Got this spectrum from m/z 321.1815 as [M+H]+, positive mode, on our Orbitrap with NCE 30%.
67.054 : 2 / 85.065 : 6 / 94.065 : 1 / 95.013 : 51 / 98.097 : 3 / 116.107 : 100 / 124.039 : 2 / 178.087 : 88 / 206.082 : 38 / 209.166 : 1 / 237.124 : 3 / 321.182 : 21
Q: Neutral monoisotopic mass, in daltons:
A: 320.1736
Q: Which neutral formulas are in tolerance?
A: C10H24N8O2S (-0.2 ppm), C17H24N2O4 (+1.9 ppm), C16H29ClO4 (-3.8 ppm), C12H25ClN6O2 (+4.6 ppm); 12 CHNOPSFCl formulas within 5 ppm
Q: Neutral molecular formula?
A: C17H24N2O4
Q: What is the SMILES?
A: O=C(c1ccoc1)N1CCC(C(=O)N(C)CC2CCCO2)CC1
